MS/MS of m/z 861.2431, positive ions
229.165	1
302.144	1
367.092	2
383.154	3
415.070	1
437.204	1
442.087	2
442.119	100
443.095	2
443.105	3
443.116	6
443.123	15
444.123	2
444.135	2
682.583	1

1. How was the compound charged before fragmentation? [2M+Na]+
2. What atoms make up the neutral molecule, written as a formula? C21H20F3N3OS
3. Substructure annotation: amide; benzene ring; thiophene; pyrazole; trifluoromethyl
4. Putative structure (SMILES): Cc1ccc(Cn2nc(C)c3cc(C(=O)N4CC=C(C(F)(F)F)CC4)sc32)cc1
5. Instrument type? Bruker timsTOF Pro 2
6. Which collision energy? 60 eV
7. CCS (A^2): 282.2
